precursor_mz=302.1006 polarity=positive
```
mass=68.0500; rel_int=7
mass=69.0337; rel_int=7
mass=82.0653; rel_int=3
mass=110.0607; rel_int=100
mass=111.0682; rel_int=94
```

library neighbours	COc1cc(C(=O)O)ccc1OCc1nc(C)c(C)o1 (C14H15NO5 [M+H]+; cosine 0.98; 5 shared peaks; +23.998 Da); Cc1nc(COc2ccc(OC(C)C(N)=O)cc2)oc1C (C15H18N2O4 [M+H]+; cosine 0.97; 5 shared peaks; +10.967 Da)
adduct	[M+H]+
candidate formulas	C7H14F3N7OS (+0.2 ppm), C11H15F4NO4 (-1.3 ppm), C14H14F3NO3 (+2.5 ppm), C11H16ClN5O3 (-2.8 ppm), C10H21FNO4PS (+6.7 ppm); 44 CHNOPSFCl formulas within 10 ppm
formula	C14H14F3NO3
fragments	111.0682 C6H9NO+; 82.0653 C5H8N+; 68.0500 C4H6N+
smiles	c1(C)oc(COc2ccc(OCC(F)(F)F)cc2)nc1C
instrument	Bruker timsTOF Pro 2
collision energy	40 eV
ccs	171.0
